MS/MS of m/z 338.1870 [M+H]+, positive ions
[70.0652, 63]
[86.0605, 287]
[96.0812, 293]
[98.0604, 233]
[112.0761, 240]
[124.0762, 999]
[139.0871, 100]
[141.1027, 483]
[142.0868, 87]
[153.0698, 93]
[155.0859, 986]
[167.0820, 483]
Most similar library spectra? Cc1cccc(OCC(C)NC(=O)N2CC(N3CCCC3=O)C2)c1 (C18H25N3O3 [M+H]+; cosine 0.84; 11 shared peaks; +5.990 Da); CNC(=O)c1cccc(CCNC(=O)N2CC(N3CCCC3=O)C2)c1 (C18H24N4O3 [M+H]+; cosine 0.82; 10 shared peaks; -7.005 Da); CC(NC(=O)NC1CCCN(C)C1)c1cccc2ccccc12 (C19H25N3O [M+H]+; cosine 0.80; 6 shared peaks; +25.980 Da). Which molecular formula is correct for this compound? C20H23N3O2. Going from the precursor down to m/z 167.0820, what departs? C12H13N. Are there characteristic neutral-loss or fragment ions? 70.0652 = pyrrolinium (proline/pyrrolidine immonium). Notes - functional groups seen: lactam; urea; benzene ring. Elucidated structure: O=C(NCCc1cccc2ccccc12)N1CC(N2CCCC2=O)C1. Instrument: Bruker timsTOF Pro 2. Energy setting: 40 eV. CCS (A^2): 175.9.
